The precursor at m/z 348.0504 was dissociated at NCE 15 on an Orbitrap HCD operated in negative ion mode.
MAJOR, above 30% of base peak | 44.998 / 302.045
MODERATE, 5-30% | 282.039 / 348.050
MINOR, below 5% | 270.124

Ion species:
[M+HCOO]-
MolecularFormula:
C10H11ClFN5O3
What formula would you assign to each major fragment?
302.045 C10H10ClFN5O3-; 282.039 C10H9ClN5O3-
Give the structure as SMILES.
Nc1nc(Cl)nc2c1ncn2C1OC(CO)C(O)C1F
Compound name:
Clofarabine
